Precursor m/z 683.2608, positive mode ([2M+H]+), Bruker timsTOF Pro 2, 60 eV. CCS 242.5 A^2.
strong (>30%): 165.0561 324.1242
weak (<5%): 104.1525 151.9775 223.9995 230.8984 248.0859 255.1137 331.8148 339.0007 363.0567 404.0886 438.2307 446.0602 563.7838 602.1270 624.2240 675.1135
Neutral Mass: 341.1263
Formula: C19H19NO5
Fragments: 324.1242 C19H18NO4+; 165.0561 C9H9O3+
Smiles: COc1ccc(CNC(=O)C2CCOc3ccccc32)cc1C(=O)O
Name: 5-{[(3,4-dihydro-2H-1-benzopyran-4-yl)formamido]methyl}-2-methoxybenzoic acid
